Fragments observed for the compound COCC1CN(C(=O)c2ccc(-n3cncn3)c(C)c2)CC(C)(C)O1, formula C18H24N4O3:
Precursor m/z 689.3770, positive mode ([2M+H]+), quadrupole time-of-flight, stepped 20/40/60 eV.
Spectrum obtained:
strong (>30%): 345.193
medium (5-30%): 186.066
weak (<5%): 274.117 313.167
Ion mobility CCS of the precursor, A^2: 264.7
